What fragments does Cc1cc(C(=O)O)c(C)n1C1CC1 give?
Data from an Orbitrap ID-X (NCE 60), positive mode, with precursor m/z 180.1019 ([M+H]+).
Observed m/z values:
41.0385; 120 / 42.0337; 39 / 53.0384; 91 / 55.0540; 64 / 65.0383; 80 / 67.0539; 129 / 79.0539; 287 / 80.0491; 199 / 81.0696; 91 / 91.0539; 113 / 93.0570; 71 / 94.0648; 999 / 95.0489; 144 / 95.0726; 177 / 96.0804; 47 / 106.0648; 197 / 108.0804; 78 / 120.0805; 298 / 121.0883; 76 / 134.0962; 68
